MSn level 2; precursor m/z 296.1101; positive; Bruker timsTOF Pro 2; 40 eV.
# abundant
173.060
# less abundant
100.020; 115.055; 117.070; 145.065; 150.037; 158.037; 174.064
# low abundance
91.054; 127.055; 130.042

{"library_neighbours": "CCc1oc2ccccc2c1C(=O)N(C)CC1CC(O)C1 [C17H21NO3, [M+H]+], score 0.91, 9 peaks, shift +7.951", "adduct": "[M+H]+", "neutral_mass": "295.1020", "candidate_formulas": "C15H15F2NO3 (+2.8 ppm), C11H14FN7S (+4.3 ppm), C13H12F3N5 (-5.6 ppm), C10H15F6NO2 (+7.2 ppm), C13H15ClFN5 (+9.6 ppm); 32 CHNOPSFCl formulas within 10 ppm", "formula": "C15H15F2NO3", "fragments": "117.070 C9H9+; 115.055 C9H7+; 100.020 C4H3FNO+", "smiles": "CCc1oc2ccccc2c1C(=O)N1CC(O)(C(F)F)C1"}
